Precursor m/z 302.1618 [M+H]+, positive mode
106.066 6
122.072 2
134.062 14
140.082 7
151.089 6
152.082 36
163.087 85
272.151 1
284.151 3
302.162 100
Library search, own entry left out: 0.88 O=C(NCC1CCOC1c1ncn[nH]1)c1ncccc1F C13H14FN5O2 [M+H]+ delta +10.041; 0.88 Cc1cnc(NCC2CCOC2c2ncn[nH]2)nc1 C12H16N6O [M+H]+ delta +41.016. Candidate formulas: C15H19N5O2 (+2.2 ppm), C15H27NOS2 (+3.7 ppm), C10H20ClN9 (+5.0 ppm); 22 CHNOPSFCl formulas within 10 ppm. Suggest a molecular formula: C15H19N5O2. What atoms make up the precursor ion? C15H20N5O2+. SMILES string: c1ccnc(C(=O)NCC2CCOC2c2ncn[nH]2)c1CC. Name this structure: 3-ethyl-N-{[(2S,3S)-2-(1H-1,2,4-triazol-5-yl)oxolan-3-yl]methyl}pyridine-2-carboxamide. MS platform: Bruker timsTOF Pro 2. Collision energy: 20 eV. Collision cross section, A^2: 170.7.
